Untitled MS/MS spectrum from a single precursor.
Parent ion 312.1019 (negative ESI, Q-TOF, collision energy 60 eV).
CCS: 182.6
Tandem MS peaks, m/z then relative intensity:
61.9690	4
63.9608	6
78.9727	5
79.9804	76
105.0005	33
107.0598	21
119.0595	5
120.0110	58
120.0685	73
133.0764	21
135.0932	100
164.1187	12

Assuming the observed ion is [M-H]-, M is 312.1019 + 1.0073 = 313.1092 Da.
Elemental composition C13H19N3O4S (-1.4 ppm, RDBE 6), picked from 46 formulas within 10 ppm.
Fragment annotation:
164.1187 C9H14N3-, loss of C4H4O4S
135.0932 C8H11N2-, loss of C5H7NO4S
133.0764 C8H9N2-, loss of C5H9NO4S
120.0110 C3H6NO2S-, loss of C10H12N2O2
107.0598 C6H7N2-, loss of C7H11NO4S
105.0005 C3H5O2S-, loss of C10H13N3O2
79.9804 H2NO2S-, loss of C13H16N2O2
Give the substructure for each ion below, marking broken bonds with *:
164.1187 *c1[nH]c(C2CCN(*)CC2)nc1C
120.0110 *N(*)S(=O)(=O)C1CC1
105.0005 *S(=O)(=O)C1CC1
Record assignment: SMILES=Cc1nc(C2CCN(S(=O)(=O)C3CC3)CC2)[nH]c1C(=O)O; formula=C13H19N3O4S
